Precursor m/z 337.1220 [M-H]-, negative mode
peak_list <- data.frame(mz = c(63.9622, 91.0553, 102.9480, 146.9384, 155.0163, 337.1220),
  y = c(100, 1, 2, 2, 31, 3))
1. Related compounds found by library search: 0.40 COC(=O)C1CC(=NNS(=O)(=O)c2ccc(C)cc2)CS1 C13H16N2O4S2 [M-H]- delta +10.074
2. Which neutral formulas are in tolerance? C9H17ClF2N10 (-0.4 ppm), C15H24ClFO5 (-1.0 ppm), C14H24F2N2OS2 (-1.6 ppm), C16H22N2O4S (-2.2 ppm); 34 CHNOPSFCl formulas within 5 ppm
3. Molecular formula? C16H22N2O4S
4. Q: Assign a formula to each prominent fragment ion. 63.9622 O2S-
5. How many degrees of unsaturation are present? 7
6. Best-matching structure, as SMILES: C1CN(C(=O)CNC(C)=O)CCC1S(=O)(=O)Cc1ccccc1
7. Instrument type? Orbitrap ID-X, MSn scans merged into one pseudo-MS2
8. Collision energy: merged NCE 15/20/40/60
